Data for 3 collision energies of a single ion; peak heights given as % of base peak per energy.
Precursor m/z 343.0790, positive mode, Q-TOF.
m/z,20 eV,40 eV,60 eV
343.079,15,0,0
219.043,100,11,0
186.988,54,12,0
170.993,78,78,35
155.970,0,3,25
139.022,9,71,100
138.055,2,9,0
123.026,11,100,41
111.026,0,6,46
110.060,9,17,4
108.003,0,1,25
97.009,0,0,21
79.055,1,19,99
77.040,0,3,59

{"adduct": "[M+H]+", "fragments": "219.043 C7H11N2O4S+, 186.988 C7H7O2S2+, 170.993 C7H7OS2+, 155.970 C6H4OS2+, 123.026 C7H7S+, 111.026 C6H7S+, 110.060 C6H8NO+, 108.003 C6H4S+", "formula": "C14H18N2O4S2", "smiles": "CSc1ccc(S(=O)(=O)N2CC3(CC(O)CNC3=O)C2)cc1", "name": "8-hydroxy-2-[4-(methylsulfanyl)benzenesulfonyl]-2,6-diazaspiro[3.5]nonan-5-one"}
